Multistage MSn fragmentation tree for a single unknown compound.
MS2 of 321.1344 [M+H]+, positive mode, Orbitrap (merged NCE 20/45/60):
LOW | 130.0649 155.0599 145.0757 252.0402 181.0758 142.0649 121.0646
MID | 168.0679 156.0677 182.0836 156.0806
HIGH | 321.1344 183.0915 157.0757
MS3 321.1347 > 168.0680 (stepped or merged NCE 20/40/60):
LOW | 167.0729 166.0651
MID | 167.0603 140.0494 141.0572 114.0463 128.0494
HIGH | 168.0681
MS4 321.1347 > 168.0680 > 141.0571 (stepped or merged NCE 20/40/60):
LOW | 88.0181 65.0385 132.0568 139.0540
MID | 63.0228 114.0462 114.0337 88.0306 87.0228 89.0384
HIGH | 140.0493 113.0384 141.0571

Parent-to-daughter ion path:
C18H17N4O2+ -(C7H9N2O2)-> C11H8N2+ -(CHN)-> C10H7N+
1. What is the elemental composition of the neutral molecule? C18H16N4O2
2. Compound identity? 4-{[1-(quinolin-4-yl)azetidin-3-yl]oxy}pyridine-2-carboxamide
3. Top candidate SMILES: NC(=O)c1cc(OC2CN(c3ccnc4ccccc34)C2)ccn1
